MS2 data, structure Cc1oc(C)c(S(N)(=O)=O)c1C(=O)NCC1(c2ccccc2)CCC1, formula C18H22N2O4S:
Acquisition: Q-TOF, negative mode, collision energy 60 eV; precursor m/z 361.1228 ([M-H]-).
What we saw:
* 61.9714 -> 24 NOS-
* 63.9633 -> 13 O2S-
* 77.9651 -> 4 NO2S-
* 78.9738 -> 9 HNO2S-
* 79.9816 -> 100 H2NO2S-
